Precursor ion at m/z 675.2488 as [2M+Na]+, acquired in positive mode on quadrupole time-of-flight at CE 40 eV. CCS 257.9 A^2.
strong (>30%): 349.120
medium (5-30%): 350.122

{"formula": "C15H22N2O4S", "fragments": "349.120 C15H22N2NaO4S+", "rdbe": "6"}
